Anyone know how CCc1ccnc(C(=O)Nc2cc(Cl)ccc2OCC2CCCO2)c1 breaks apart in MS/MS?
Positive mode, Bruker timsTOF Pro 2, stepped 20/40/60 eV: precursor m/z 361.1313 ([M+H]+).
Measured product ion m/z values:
high (above 30% of base peak) | 106.066, 259.064, 361.132
mid (5-30%) | 77.040, 79.055, 85.066, 134.061, 244.041, 277.075, 343.121
low (below 5%) | 67.055, 124.077
Ion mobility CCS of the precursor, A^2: 181.2
